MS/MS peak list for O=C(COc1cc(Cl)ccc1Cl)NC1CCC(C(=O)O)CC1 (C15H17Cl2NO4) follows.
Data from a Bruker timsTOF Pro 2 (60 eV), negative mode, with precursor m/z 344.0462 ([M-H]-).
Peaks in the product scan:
strong:
160.957
medium:
124.979, 159.973
weak:
89.003
